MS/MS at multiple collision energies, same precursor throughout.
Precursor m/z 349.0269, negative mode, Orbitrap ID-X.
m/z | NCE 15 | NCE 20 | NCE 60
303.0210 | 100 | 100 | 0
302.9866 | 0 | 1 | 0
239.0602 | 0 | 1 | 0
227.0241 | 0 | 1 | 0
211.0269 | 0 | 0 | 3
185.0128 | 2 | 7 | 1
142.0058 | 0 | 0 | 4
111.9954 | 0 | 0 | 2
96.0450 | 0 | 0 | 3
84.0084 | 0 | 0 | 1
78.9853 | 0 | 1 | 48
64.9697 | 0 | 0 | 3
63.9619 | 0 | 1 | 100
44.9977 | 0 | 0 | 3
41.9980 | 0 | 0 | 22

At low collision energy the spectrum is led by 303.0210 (C11H12ClN2O4S-); at high energy, 63.9619 (O2S-) takes over.
ADDUCT: [M+HCOO]-
FORMULA: C11H13ClN2O4S
NAME: 5-chloro-N-(1,1-dioxo-1lambda6-thiolan-3-yl)-6-methoxypyridine-3-carboxamide
SMILES: COc1ncc(C(=O)NC2CCS(=O)(=O)C2)cc1Cl
